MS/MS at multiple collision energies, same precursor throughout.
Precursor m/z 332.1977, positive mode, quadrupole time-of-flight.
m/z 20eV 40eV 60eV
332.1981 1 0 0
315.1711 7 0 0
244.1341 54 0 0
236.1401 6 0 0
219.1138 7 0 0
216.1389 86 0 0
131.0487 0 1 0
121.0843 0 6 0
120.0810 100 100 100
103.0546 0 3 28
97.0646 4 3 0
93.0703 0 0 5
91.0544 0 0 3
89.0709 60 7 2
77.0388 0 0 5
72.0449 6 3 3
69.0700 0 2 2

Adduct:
[M+H]+
Annotated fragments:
244.1341 C15H18NO2+, 216.1389 C14H18NO+, 120.0810 C8H10N+, 103.0546 C8H7+, 89.0709 C3H9N2O+
Give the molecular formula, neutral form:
C18H25N3O3
Propose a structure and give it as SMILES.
NC(=O)CCNC(=O)C(Cc1ccccc1)NC(=O)C1CCCC1
